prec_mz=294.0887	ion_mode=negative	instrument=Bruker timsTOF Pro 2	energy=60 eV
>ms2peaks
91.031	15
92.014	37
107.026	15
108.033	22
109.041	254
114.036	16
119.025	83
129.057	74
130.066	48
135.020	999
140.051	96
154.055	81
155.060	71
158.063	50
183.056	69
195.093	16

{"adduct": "[M-H]-", "formula": "C16H13N3O3", "smiles": "c1ccnc(NC(=O)c2ccc(-c3ccco3)nc2C)c1O"}
